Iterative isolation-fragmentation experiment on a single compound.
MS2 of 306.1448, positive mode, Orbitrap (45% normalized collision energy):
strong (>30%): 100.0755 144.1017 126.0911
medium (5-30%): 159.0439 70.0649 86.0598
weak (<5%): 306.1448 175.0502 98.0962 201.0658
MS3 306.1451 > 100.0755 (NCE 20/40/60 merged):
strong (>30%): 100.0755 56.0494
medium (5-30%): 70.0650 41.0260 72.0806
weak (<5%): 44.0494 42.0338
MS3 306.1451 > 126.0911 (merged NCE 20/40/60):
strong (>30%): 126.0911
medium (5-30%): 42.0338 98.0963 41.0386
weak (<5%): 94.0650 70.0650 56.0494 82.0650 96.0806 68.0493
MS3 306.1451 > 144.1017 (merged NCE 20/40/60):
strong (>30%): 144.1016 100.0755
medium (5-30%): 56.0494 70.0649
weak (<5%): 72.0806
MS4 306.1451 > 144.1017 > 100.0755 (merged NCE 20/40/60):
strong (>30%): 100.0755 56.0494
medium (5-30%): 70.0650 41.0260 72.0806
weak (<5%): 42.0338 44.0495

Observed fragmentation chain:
C15H20N3O4+ -(C10H10N2O3)-> C5H10NO+
C15H20N3O4+ -(C8H8N2O3)-> C7H12NO+
C15H20N3O4+ -(C8H6N2O2)-> C7H14NO2+ -(C2H4O)-> C5H10NO+
Precursor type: [M+H]+
Determine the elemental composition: C15H19N3O4
Identify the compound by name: 1-(4-(1,3,4-oxadiazol-2-yl)phenoxy)-3-morpholinopropan-2-ol
Suggested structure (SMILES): OC(COc1ccc(-c2nnco2)cc1)CN1CCOCC1
